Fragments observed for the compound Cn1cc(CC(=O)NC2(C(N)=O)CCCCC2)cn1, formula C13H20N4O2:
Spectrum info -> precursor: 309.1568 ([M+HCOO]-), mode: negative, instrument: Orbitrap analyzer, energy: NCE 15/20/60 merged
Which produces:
+++ (>30%) at m/z 44.9977, 263.1515 [C13H19N4O2-].
++ (5-30%) at m/z 141.1028 [C7H13N2O-].
+ (<5%) at m/z 41.9981 [CNO-].
